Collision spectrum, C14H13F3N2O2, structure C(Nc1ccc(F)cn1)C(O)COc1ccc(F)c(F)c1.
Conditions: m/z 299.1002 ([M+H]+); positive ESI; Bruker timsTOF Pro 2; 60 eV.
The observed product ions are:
<p m="76.0190" h="0.18"/>
<p m="95.0298" h="0.10"/>
<p m="96.0251" h="1.00"/>
<p m="98.0408" h="0.20"/>
<p m="113.0203" h="0.27"/>
<p m="125.0516" h="0.35"/>
<p m="137.0514" h="0.52"/> = C7H6FN2+
<p m="151.0673" h="0.08"/>
